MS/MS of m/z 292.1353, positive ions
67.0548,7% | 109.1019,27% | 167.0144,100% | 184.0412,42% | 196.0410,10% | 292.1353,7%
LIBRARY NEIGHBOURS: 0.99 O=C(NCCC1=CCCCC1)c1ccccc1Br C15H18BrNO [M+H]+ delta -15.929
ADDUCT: [M+H]+
NEUTRAL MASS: 291.1271
FORMULA: C16H18FNO3
SMILES: O=C(O)c1ccc(C(=O)NCCCC2C=CCC2)c(F)c1
INSTRUMENT: Bruker timsTOF Pro 2
COLLISION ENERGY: 20 eV
